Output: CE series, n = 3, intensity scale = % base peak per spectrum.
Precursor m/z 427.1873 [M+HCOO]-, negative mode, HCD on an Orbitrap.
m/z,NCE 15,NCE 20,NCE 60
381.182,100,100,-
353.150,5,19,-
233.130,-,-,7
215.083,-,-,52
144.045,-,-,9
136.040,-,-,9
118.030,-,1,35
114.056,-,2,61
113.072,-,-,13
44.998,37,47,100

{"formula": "C22H26N2O4", "smiles": "C(=O)(c1ccccc1OCC)N1CCCC1C(=O)NCCc1ccc(O)cc1"}
